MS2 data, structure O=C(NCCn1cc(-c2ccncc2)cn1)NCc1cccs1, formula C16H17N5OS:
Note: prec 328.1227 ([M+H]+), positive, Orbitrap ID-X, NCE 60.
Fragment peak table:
m/z 91.054:5%; 97.010:45% "C5H5S+"; 117.057:4%; 118.065:5%; 146.071:100% "C8H8N3+"; 158.071:7% "C9H8N3+"; 215.093:24% "C11H11N4O+".
